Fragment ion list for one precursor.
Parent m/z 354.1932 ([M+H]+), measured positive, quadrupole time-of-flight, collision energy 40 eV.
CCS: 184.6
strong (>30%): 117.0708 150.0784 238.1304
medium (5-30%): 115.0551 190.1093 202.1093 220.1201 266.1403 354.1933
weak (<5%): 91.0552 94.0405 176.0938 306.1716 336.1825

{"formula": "C19H23N5O2", "smiles": "CC(O)C(CO)n1cnc2c(N(C)C3Cc4ccccc4C3)ncnc21"}
